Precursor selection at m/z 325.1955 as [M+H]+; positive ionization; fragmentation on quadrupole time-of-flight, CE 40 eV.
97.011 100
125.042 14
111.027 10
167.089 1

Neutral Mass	324.1871
Candidate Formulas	C14H29FN2O3S (-0.2 ppm), C17H28N2O2S (+3.3 ppm), C15H30FO4P (+5.1 ppm), C19H29ClO2 (+8.1 ppm), C22H28S (-9.1 ppm); 26 CHNOPSFCl formulas within 10 ppm
Formula	C17H28N2O2S
Smiles	CCC(CC)C(NC(=O)N1CC(C(C)(C)O)C1)c1cccs1
Name	N-[2-ethyl-1-(thiophen-2-yl)butyl]-3-(2-hydroxypropan-2-yl)azetidine-1-carboxamide
